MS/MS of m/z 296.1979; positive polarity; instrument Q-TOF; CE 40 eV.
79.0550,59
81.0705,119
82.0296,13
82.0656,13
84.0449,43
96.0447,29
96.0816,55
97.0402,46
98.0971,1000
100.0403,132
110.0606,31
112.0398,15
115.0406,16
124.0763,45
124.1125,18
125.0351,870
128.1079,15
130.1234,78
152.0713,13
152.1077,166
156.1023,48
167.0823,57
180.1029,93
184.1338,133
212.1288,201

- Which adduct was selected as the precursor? [M+H]+
- Identify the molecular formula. C15H25N3O3
- Annotated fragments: 184.1338 C10H18NO2+; 152.1077 C9H14NO+; 130.1234 C7H16NO+; 125.0351 C5H5N2O2+; 100.0403 C4H6NO2+; 98.0971 C6H12N+; 81.0705 C6H9+; 79.0550 C6H7+
- Functional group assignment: amide, methoxy, piperidine
- Which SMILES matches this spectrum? COC1CN(C(=O)CCc2nc(C(C)C)no2)CCC1C
